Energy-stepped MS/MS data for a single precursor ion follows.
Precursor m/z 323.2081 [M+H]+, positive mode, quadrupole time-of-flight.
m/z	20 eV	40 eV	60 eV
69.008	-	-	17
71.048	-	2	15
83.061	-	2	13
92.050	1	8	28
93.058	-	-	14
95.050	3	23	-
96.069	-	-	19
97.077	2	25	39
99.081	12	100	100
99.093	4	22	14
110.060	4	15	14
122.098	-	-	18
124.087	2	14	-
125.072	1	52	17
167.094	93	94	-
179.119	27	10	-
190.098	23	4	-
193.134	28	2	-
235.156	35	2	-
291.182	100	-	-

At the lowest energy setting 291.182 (C15H23N4O2+) is the base peak; at the highest, 99.081 (C6H11O+) is.
1. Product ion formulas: 291.182 C15H23N4O2+, 235.156 C12H19N4O+, 193.134 C11H17N2O+, 179.119 C10H15N2O+, 167.094 C7H11N4O+, 125.072 C6H9N2O+, 124.087 C6H10N3+, 122.098 C8H12N+
2. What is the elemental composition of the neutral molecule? C16H26N4O3
3. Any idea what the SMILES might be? CC(OC)(C(=O)N1CCN(Cc2noc(CC)n2)CC1)C1CC1
